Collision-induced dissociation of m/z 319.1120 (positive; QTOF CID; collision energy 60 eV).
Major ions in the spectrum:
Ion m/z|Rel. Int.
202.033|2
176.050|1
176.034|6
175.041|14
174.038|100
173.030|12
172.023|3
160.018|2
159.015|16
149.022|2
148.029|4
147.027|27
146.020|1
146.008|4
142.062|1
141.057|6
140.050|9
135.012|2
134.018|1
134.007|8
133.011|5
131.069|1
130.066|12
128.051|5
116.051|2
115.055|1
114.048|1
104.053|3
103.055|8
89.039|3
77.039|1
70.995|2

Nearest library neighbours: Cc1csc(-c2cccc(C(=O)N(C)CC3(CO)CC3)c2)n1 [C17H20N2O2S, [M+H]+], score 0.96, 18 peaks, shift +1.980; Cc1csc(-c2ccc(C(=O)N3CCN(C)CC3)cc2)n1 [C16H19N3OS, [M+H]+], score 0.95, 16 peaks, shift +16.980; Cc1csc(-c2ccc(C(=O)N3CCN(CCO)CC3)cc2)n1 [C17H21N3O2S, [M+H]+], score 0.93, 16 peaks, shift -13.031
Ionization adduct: [M+H]+
Determine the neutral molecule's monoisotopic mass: 318.1038
Formula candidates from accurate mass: C16H16ClFN4 (-0.1 ppm), C14H12F2N6O (+2.1 ppm), C16H18N2O3S (+2.9 ppm); 66 CHNOPSFCl formulas within 10 ppm
Proposed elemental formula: C16H18N2O3S
Q: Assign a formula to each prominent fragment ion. 176.034 C9H6NO3+; 174.038 C10H8NS+; 173.030 C10H7NS+; 159.015 C9H5NS+; 140.050 C10H6N+; 130.066 C9H8N+; 89.039 C7H5+
Candidate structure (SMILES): CCCN(CC(=O)O)C(=O)c1cccc(-c2nc(C)cs2)c1
